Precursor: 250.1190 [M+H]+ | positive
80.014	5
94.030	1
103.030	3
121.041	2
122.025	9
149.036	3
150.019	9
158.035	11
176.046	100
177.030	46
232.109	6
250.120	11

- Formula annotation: C12H15N3O3
- Rings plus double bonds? 7
- SMILES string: Cc1oc2nc[nH]c(=O)c2c1C(=O)NCC(C)C
- Instrument: Bruker timsTOF Pro 2
- CE: 20/40/60 eV combined
- Collision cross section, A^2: 153.9
